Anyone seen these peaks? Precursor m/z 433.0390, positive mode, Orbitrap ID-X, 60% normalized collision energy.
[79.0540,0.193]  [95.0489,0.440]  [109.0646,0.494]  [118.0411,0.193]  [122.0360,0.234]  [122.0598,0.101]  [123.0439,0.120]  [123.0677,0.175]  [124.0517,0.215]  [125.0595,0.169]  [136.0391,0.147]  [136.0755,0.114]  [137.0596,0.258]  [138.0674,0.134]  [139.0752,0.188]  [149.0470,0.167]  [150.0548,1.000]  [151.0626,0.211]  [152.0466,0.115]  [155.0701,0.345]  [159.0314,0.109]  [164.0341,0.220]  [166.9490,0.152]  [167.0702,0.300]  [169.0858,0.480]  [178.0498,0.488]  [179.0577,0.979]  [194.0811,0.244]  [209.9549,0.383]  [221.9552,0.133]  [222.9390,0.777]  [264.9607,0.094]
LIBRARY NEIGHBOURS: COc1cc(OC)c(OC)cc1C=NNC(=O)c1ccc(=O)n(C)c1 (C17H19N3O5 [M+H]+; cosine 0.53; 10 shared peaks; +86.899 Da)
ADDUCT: [M+H]+
NEUTRAL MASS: 432.0321
FORMULA: C19H17BrN2O5
FRAGMENTS: 222.9390 C9H4BrO2+; 179.0577 C9H9NO3+; 150.0548 C8H8NO2+
NAME: 5-bromo-N'-[(E)-(2,4,6-trimethoxyphenyl)methylidene]-1-benzofuran-2-carbohydrazide
SMILES: COc1cc(OC)c(C=NNC(=O)c2cc3cc(Br)ccc3o2)c(OC)c1
